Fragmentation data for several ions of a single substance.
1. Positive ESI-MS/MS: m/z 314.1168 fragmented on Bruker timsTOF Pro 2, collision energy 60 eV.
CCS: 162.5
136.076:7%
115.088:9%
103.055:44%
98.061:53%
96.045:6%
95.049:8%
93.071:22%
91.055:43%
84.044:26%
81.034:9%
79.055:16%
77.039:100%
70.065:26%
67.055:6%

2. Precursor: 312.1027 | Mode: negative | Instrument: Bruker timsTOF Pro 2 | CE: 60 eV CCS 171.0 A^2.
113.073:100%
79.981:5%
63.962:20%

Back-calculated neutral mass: 313.1095 from 314.1168 as [M+H]+, 313.1100 from 312.1027 as [M-H]-.
Formula: C13H19N3O4S
Fragments: from the [M-H]- precursor, 113.073 C5H9N2O-; 79.981 H2NO2S-; 63.962 O2S-
Smiles: O=C1CCC(CNS(=O)(=O)N2CCCC2c2ccco2)N1
